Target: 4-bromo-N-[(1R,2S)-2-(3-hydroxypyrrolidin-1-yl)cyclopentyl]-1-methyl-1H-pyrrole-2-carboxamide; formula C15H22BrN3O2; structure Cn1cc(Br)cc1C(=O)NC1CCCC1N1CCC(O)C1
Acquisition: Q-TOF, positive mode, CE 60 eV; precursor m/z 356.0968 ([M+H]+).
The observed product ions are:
peak_mz, Intensity, assignment
185.9550, 100, C6H5BrNO+
157.9601, 31, C5H5BrN+
81.0577, 19, C5H7N+
130.9496, 12, 
159.9759, 9, C5H7BrN+
79.0424, 8, C5H5N+
78.0343, 6, C5H4N+
67.0546, 4, C5H7+
202.9814, 2, C6H8BrN2O+
